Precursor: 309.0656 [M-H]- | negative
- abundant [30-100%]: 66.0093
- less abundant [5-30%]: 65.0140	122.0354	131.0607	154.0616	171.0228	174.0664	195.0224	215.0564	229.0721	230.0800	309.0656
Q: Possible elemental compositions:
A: C9H18ClF3N2O2S (-0.3 ppm), C12H14N4O4S (-2.3 ppm), C11H12FN6O2P (-4.7 ppm); 34 CHNOPSFCl formulas within 5 ppm
Q: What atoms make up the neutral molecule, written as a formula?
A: C12H14N4O4S
Q: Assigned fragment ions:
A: 171.0228 C6H7N2O2S-, 154.0616 C6H8N3O2-, 122.0354 C5H4N3O-
Q: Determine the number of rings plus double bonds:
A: 8
Q: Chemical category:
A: Benzenesulfonamides
Q: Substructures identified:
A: methoxy, aniline nitrogen, sulfonamide, benzene ring, pyrimidine
Q: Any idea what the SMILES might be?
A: c1(NS(=O)(=O)c2ccc(N)cc2)cc(OC)nc(OC)n1
Q: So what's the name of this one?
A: sulfadimethoxine
Q: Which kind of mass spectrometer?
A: Orbitrap ID-X
Q: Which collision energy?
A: NCE 45
